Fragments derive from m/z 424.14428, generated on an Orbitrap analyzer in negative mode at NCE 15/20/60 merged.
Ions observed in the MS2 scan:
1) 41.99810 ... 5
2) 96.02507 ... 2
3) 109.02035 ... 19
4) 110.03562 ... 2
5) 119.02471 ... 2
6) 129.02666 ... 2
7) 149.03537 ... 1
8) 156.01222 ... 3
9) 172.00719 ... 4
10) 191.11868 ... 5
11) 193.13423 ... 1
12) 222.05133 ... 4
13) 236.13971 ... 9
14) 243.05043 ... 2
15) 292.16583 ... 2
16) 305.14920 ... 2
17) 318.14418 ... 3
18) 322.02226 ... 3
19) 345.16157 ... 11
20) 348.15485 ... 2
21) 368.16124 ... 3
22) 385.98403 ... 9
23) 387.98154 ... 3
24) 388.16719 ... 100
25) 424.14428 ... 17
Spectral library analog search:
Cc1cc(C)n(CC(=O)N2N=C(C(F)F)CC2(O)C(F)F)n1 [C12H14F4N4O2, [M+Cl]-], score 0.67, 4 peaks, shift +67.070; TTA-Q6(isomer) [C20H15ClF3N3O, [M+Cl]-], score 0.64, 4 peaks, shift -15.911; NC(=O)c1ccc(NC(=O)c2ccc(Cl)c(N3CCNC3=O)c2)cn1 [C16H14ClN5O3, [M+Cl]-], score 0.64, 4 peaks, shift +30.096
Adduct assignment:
[M+Cl]-
What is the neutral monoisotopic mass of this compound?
389.1762
Formula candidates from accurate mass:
C17H25F2N3O5 (-3.5 ppm), C20H27ClF3NO (+4.0 ppm), C11H23F4N9S (+4.0 ppm), C13H29F2N5O2S2 (+4.6 ppm); 48 CHNOPSFCl formulas within 5 ppm
Determine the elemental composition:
C17H25F2N3O5
Product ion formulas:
388.16719 C17H24F2N3O5-; 345.16157 C16H23F2N2O4-; 236.13971 C12H18N3O2-; 222.05133 C9H8N3O4-; 41.99810 CNO-
Neutral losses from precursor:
ClH (hydrogen chloride) to 388.16719
Identify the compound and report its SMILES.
CCCC(CCC)C(=O)Nc1ccn(C2OC(CO)C(O)C2(F)F)c(=O)n1
